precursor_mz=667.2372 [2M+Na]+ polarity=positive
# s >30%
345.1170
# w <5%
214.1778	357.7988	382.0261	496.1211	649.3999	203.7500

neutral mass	322.1241
formula	C15H16F2N4O2
instrument	Bruker timsTOF Pro 2
collision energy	60 eV
ccs	244.9
